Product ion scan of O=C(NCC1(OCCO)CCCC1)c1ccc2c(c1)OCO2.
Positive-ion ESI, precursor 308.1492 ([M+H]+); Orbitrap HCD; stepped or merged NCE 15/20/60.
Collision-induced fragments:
```text
#1 65.0382,0.029 [C5H5+]
#2 79.0538,0.029 [C6H7+]
#3 81.0695,0.086 [C6H9+]
#4 121.0280,0.033 [C7H5O2+]
#5 139.0386,0.030 [C7H7O3+]
#6 149.0229,1.000 [C8H5O3+]
#7 246.1124,0.984 [C14H16NO3+]
```
